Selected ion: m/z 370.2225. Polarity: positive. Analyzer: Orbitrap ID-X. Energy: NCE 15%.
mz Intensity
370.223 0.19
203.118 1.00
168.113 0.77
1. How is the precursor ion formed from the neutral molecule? [M+H]+
2. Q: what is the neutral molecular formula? C20H27N5O2
3. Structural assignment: Cc1noc(C2CCCN(C(=O)NCC3CCN(c4ccccc4)C3)C2)n1
